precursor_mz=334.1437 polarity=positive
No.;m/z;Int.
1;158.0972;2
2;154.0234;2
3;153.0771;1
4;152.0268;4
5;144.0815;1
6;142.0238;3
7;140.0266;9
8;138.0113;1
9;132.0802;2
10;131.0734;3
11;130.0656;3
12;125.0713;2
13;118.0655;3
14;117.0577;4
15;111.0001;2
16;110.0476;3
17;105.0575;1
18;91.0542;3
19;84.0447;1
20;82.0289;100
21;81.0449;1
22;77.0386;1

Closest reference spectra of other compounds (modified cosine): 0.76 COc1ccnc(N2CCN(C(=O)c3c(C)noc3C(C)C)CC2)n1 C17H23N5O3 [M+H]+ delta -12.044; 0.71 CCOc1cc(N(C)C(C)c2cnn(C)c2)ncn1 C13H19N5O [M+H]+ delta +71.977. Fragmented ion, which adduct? [M+H]+. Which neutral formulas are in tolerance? C13H23N3O5S (+1.7 ppm), C16H20ClN5O (+2.4 ppm), C12H26Cl2FN3O2 (-6.6 ppm), C12H24N5O2PS (-7.2 ppm); 54 CHNOPSFCl formulas within 10 ppm. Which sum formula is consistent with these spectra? C16H20ClN5O. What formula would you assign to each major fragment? 152.0268 C8H7ClN+, 140.0266 C7H7ClN+, 117.0577 C8H7N+, 82.0289 C4H4NO+. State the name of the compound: 4-(4-chlorophenyl)-2,2-dimethyl-1-(1-methyl-1H-1,2,3-triazole-4-carbonyl)piperazine. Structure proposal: Cn1cc(C(=O)N2CCN(c3ccc(Cl)cc3)CC2(C)C)nn1. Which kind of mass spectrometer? Bruker timsTOF Pro 2. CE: 60 eV. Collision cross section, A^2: 178.8.
